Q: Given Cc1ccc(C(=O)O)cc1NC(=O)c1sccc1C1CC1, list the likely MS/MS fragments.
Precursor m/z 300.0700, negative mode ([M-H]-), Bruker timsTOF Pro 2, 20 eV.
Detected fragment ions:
300.0695/100% <C16H14NO3S->
176.0349/76% <C9H6NO3->
123.0281/28% <C7H7S->
132.0449/13% <C8H6NO->
256.0796/9% <C15H14NOS->
Ion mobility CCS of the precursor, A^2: 179.7
